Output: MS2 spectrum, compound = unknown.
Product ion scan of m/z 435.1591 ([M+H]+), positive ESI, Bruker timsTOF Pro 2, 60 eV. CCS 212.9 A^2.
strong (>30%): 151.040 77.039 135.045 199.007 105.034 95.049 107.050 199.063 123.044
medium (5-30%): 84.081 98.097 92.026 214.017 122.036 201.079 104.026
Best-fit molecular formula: C21H26N2O6S
Top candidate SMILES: COc1cc(O)cc(NC(=O)c2ccc(OC)c(S(=O)(=O)N3CCCCC3C)c2)c1
